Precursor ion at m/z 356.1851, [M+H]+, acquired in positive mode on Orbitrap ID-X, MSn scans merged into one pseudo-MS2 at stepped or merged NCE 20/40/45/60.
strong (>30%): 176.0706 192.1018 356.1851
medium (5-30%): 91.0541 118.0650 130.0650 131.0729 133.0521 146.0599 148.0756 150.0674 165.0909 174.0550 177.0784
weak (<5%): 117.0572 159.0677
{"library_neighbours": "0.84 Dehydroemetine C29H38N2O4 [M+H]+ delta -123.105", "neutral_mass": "355.1784", "candidate_formulas": "C21H25NO4 (-1.5 ppm), C16H25F4NO3 (+2.2 ppm), C16H28F3NO2S (-4.1 ppm), C18H26FNO5 (-4.7 ppm); 23 CHNOPSFCl formulas within 5 ppm", "formula": "C21H25NO4", "class": "Alkaloids and derivatives / Protoberberine alkaloids and derivatives", "smiles": "COc1cc2c(cc1OC)C1Cc3ccc(OC)c(OC)c3CN1CC2", "name": "D-Tetrahydropalmatine", "main_family": "Papaveraceae"}
